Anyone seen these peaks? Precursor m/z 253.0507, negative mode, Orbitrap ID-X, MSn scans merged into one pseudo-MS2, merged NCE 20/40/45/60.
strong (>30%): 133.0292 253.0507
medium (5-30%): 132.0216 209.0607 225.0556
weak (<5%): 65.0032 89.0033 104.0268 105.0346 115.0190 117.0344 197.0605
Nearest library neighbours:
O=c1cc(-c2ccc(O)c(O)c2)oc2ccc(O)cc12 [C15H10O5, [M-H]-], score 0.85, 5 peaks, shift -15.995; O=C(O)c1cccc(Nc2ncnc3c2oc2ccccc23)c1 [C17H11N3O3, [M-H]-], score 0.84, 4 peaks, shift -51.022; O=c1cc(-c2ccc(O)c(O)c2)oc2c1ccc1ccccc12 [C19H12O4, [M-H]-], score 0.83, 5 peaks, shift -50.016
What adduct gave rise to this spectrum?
[M-H]-
Formula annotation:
C15H10O4
Formula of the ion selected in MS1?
C15H9O4-
Name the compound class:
Phenylpropanoids and polyketides / Flavonoids
Structural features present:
phenol; benzene ring
Name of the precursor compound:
3',4'-Dihydroxyflavone
Structure, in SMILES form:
O=c1cc(-c2ccc(O)c(O)c2)oc2ccccc12
